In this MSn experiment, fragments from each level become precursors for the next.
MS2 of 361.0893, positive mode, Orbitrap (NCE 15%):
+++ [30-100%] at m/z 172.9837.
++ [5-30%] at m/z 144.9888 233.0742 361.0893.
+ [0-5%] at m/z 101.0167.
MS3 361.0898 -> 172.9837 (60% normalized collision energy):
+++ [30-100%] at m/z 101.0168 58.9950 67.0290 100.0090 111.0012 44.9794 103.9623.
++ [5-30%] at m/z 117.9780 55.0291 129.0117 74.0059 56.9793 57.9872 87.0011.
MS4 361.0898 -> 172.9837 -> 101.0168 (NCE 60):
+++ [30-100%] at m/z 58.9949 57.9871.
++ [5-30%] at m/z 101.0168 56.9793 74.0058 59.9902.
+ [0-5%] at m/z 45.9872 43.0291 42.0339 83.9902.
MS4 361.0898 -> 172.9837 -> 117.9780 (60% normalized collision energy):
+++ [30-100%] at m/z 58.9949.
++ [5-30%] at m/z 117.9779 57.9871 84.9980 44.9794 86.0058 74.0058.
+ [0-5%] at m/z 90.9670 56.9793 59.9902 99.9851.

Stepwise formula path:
C15H17N6OS2+ -(C10H12N4)-> C5H5N2OS2+ -(C2OS)-> C3H5N2S+
C15H17N6OS2+ -(C10H12N4)-> C5H5N2OS2+ -(C2HNO)-> C3H4NS2+
Ion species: [M+H]+. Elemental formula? C15H16N6OS2. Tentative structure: Cc1cc(C)c(-n2nnnc2SCC(=O)Nc2nccs2)c(C)c1.
